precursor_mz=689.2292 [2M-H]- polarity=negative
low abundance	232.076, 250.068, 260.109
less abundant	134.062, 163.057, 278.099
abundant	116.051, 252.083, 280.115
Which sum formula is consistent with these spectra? C19H17F2NO3. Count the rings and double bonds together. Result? 11. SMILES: c1(C2(NC(=O)c3cccc(CC(=O)O)c3)CCC2)c(F)cccc1F. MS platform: Bruker timsTOF Pro 2. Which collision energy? 60 eV. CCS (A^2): 248.6.
